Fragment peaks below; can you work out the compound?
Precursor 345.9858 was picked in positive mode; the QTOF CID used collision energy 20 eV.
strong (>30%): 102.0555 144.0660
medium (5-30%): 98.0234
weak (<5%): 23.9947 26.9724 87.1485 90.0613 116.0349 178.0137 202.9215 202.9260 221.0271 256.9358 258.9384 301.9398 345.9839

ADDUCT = [M+H]+
NEUTRAL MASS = 344.9783
PRECURSOR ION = C11H13BrN3O3S+
FORMULA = C11H12BrN3O3S
GROUPS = carbamate, thiophene, aryl bromide
SMILES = C(=O)(NCCc1nc(-c2sccc2Br)no1)OCC
